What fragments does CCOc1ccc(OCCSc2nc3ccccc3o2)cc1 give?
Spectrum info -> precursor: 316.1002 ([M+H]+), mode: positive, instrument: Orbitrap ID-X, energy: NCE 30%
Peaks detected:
strong (>30%): 178.0322 [C9H8NOS+]
medium (5-30%): 150.0008 [C7H4NOS+] 137.0597 [C8H9O2+] 165.0911 [C10H13O2+]
weak (<5%): 109.0647 [C7H9O+] 152.0165 [C7H6NOS+] 109.0283 [C6H5O2+] 316.0980
